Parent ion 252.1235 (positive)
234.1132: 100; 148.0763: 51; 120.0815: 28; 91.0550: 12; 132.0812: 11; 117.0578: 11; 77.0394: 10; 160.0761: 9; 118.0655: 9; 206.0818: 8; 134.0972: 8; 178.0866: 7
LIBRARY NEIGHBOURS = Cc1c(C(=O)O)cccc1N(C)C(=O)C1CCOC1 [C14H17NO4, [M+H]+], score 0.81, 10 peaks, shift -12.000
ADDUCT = [M+H]+
NEUTRAL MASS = 251.1158
FORMULA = C13H17NO4
FRAGMENTS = 234.1132 C13H16NO3+, 148.0763 C9H10NO+, 132.0812 C9H10N+, 120.0815 C8H10N+, 91.0550 C7H7+
GROUPS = carboxylic acid, amide, benzene ring
SMILES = CCOCC(=O)Nc1cc(C(=O)O)c(C)cc1C
INSTRUMENT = Bruker timsTOF Pro 2
COLLISION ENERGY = stepped 20/40/60 eV
CCS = 161.3
